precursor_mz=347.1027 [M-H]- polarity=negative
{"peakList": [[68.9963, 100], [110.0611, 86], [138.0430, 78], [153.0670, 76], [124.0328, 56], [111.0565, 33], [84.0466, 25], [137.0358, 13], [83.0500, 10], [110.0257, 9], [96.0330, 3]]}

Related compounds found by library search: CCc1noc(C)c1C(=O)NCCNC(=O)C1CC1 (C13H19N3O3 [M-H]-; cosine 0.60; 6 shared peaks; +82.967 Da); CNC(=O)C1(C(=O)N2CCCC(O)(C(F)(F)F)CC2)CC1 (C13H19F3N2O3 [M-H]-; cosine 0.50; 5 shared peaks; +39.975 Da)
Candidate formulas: C15H16F4N2O3 (+0.8 ppm), C9H17F4N6O2P (+3.7 ppm), C12H17FN4O7 (+5.3 ppm), C21H14F2N2O (+7.3 ppm); 96 CHNOPSFCl formulas within 10 ppm
Write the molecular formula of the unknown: C15H16F4N2O3
Give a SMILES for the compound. CC(C)(NC(=O)C(F)(F)F)C(=O)N1CCOc2cccc(F)c2C1
Instrument: Bruker timsTOF Pro 2
CE: 60 eV
Collision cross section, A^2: 167.6
